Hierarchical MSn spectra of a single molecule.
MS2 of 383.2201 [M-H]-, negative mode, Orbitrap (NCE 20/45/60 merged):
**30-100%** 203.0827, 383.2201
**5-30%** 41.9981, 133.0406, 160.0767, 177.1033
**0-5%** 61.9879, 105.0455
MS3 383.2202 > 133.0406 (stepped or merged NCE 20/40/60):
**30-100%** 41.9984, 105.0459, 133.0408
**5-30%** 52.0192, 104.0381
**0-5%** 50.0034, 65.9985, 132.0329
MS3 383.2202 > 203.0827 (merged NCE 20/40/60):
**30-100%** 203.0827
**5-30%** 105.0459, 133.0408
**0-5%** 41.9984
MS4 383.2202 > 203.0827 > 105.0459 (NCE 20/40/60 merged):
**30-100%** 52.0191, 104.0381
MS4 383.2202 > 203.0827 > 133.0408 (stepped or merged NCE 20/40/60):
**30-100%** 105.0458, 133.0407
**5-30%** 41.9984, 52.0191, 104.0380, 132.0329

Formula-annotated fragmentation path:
C20H27N6O2- -(C13H22N4O)-> C7H5N2O-
C20H27N6O2- -(C9H16N4)-> C11H11N2O2- -(C5H6O2)-> C6H5N2-
C20H27N6O2- -(C9H16N4)-> C11H11N2O2- -(C4H6O)-> C7H5N2O-
1. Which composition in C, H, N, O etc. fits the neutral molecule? C20H28N6O2
2. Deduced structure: CC(C)C(=O)Nc1ccc(NC(=O)N2CCN(Cc3nccn3C)CC2)cc1
